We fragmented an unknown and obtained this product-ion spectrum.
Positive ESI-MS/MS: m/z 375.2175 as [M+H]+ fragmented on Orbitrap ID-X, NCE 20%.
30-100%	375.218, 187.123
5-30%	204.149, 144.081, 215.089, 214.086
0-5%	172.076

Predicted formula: C23H26N4O. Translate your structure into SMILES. c1ccc2nc(C(CC(C)C)NC(=O)Cc3cn(C)c4ccccc34)[nH]c2c1.
